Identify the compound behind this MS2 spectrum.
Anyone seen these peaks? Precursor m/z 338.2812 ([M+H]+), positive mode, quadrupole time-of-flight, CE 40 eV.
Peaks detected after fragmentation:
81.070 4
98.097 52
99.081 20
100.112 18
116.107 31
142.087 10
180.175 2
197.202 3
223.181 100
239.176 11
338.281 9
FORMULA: C19H35N3O2
SMILES: CC1CCN(C2CCC(NC(=O)N3CCCC(O)C3C)CC2)CC1
NAME: 3-hydroxy-2-methyl-N-[4-(4-methylpiperidin-1-yl)cyclohexyl]piperidine-1-carboxamide
